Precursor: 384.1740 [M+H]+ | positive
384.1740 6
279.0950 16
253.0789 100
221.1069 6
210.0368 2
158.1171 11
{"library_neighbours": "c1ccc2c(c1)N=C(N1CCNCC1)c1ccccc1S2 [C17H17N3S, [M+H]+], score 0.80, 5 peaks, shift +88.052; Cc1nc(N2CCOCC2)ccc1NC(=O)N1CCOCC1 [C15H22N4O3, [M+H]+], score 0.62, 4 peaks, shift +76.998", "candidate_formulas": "C21H25N3O2S (-0.1 ppm), C9H25F3N7O4P (+2.5 ppm), C15H27ClF5NO2 (+4.4 ppm); 42 CHNOPSFCl formulas within 5 ppm", "formula": "C21H25N3O2S", "fragments": "279.0950 C17H15N2S+, 253.0789 C15H13N2S+, 221.1069 C15H13N2+, 158.1171 C8H16NO2+", "class": "Dibenzothiazepines", "smiles": "OCCOCCN1CCN(C2=Nc3ccccc3Sc3ccccc32)CC1", "name": "quetiapine", "instrument": "Orbitrap ID-X", "collision_energy": "NCE 30"}
